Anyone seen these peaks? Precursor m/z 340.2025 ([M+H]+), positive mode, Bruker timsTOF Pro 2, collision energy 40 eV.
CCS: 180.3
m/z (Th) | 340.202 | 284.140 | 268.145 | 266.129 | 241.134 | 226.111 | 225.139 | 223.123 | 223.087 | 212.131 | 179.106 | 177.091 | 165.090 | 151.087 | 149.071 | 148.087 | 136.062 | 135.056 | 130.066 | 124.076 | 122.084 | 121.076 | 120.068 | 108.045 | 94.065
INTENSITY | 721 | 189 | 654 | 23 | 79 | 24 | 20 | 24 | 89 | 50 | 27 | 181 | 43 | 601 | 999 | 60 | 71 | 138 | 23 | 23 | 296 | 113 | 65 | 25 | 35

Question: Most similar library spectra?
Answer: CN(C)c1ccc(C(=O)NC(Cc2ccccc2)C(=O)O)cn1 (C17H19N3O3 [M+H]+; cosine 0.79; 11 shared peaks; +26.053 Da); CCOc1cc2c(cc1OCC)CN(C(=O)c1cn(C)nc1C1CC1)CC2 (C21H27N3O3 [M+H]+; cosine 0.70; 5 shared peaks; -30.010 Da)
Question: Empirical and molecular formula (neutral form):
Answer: C20H25N3O2
Question: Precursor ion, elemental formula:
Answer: C20H26N3O2+
Question: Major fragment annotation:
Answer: 284.140 C16H18N3O2+; 268.145 C16H18N3O+; 151.087 C8H11N2O+; 149.071 C8H9N2O+; 122.084 C7H10N2+
Question: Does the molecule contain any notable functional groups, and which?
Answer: amide; benzene ring; pyridine; morpholine
Question: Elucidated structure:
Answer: CN(C)c1ccc(C(=O)N2CC(c3ccccc3)OCC2(C)C)cn1
